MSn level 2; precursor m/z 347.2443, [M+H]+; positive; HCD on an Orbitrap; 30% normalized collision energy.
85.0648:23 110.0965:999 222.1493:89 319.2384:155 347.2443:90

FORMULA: C19H30N4O2
FRAGMENTS: 222.1493 C13H20NO2+; 110.0965 C7H12N+
SMILES: CC(C)(C)c1cn(C2CC3CCC(C2)N3C(=O)C2CCOCC2)nn1
